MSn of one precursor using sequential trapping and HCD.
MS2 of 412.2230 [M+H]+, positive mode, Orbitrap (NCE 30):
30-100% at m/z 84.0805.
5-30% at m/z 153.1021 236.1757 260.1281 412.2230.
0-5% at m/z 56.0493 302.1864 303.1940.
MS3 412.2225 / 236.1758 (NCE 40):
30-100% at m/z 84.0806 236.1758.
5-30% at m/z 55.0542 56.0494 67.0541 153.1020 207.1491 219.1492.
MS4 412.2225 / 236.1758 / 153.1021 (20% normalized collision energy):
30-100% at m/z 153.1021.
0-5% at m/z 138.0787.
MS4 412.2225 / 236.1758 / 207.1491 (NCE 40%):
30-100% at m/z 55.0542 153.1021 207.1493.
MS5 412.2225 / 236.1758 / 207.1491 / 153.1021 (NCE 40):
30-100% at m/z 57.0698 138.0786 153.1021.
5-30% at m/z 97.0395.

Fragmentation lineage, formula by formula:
C23H30N3O4+, minus C10H8O3 gives C13H22N3O+, minus C5H9N gives C8H13N2O+
C23H30N3O4+, minus C10H8O3 gives C13H22N3O+, minus CH3N gives C12H19N2O+, minus C4H6 gives C8H13N2O+
FORMULA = C23H29N3O4
SMILES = CC(C)(C)c1ccc(OCC2CCN(C(=O)CC3COc4ccccc4O3)C2)nn1
